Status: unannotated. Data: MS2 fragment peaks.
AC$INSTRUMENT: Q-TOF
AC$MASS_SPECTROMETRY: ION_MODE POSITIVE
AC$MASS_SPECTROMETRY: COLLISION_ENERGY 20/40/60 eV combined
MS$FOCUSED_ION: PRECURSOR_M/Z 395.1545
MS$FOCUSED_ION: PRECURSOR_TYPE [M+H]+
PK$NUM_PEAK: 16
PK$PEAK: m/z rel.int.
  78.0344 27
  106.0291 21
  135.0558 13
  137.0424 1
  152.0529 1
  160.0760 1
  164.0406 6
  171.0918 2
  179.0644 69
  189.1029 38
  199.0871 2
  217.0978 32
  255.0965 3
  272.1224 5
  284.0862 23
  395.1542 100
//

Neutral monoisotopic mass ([M+H]+): 395.1545 - 1.0073 = 394.1472 Da
Elemental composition C21H22N4O2S (+2.2 ppm, RDBE 13), picked from 144 formulas within 10 ppm.
With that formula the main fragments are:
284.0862 C15H14N3OS+, loss of C6H9NO
217.0978 C12H13N2O2+, loss of C9H10N2S
189.1029 C11H13N2O+, loss of C10H10N2OS
179.0644 C9H11N2S+, loss of C12H12N2O2
135.0558 C7H7N2O+, loss of C14H16N2OS
106.0291 C6H4NO+, loss of C15H19N3OS
78.0344 C5H4N+, loss of C16H19N3O2S
The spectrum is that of N-(4,6-dimethyl-1,3-benzothiazol-2-yl)-1-(pyridine-2-carbonyl)piperidine-4-carboxamide, C21H22N4O2S, SMILES Cc1cc(C)c2nc(NC(=O)C3CCN(C(=O)c4ccccn4)CC3)sc2c1.
